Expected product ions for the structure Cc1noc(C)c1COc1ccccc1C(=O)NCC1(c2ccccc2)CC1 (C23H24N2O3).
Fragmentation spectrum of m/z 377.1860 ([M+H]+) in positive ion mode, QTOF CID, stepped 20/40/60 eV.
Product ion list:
(377.186 5) (C23H25N2O3+)
(268.134 29) (C17H18NO2+)
(257.165 10) (C16H21N2O+)
(148.113 37) (C10H14N+)
(138.056 3) (C7H8NO2+)
(131.086 4) (C10H11+)
(121.029 27) (C7H5O2+)
(110.061 100) (C6H8NO+)
(91.054 6) (C7H7+)
(68.050 37) (C4H6N+)
